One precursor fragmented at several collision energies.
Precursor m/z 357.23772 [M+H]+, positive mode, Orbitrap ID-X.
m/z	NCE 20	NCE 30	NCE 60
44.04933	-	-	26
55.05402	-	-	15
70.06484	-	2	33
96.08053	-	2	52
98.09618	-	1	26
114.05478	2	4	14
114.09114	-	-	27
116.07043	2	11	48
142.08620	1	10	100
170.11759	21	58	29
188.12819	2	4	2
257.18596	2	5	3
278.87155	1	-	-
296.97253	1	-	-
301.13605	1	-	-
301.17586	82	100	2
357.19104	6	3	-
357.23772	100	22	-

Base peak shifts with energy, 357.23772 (C18H33N2O5+) first, then 142.08620 (C7H12NO2+) at the top of the ramp.
Fragments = 301.17586 C14H25N2O5+; 170.11759 C9H16NO2+; 142.08620 C7H12NO2+; 116.07043 C5H10NO2+; 114.09114 C6H12NO+; 114.05478 C5H8NO2+; 98.09618 C6H12N+; 96.08053 C6H10N+
Formula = C18H32N2O5
Smiles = CCOC(=O)CN1CCC(OC2CC(NC(=O)OC(C)(C)C)C2)CC1
